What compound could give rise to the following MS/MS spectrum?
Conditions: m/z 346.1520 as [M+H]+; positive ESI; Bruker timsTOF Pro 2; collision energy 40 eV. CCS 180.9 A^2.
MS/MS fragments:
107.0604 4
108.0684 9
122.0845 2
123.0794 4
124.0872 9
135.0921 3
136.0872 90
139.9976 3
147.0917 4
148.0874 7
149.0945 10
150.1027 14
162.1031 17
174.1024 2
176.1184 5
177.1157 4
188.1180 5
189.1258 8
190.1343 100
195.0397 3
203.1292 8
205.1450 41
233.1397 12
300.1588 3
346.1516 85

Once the [M+H]+ adduct is accounted for, M = 346.1520 - 1.0073 = 345.1447 Da.
Mass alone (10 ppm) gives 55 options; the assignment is C16H19N5O4, error +3.0 ppm, RDBE 10.
Explaining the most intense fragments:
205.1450 C11H17N4+, loss of C5H3NO4
190.1343 C11H16N3+, loss of C5H4N2O4
162.1031 C9H12N3+, loss of C7H8N2O4
150.1027 C8H12N3+, loss of C8H8N2O4
136.0872 C7H10N3+, loss of C9H10N2O4
The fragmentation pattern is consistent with O=C(NC1CCN(c2cc(C)nc(C)n2)CC1)c1ccc([N+](=O)[O-])o1, formula C16H19N5O4.
